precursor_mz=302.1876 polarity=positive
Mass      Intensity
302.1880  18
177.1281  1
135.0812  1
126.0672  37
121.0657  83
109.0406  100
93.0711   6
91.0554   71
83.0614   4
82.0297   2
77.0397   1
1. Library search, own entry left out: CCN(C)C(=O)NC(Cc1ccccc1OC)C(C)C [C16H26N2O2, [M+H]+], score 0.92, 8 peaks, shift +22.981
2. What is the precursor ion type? [M+H]+
3. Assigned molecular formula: C17H23N3O2
4. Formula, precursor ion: C17H24N3O2+
5. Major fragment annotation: 126.0672 C5H8N3O+, 121.0657 C8H9O+, 109.0406 C5H5N2O+, 93.0711 C7H9+, 91.0554 C7H7+
6. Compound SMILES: COc1ccccc1CC(NC(=O)c1cnn(C)c1)C(C)C
7. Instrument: Bruker timsTOF Pro 2
8. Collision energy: stepped 20/40/60 eV
